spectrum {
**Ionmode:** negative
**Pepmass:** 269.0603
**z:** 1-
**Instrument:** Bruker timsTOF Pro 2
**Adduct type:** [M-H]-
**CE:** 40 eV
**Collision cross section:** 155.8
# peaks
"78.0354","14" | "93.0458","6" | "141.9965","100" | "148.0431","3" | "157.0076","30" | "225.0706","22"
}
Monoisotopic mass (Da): 270.0674
Give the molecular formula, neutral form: C11H14N2O4S
SMILES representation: O=C(O)C1CCCN(S(=O)(=O)c2cccnc2)C1
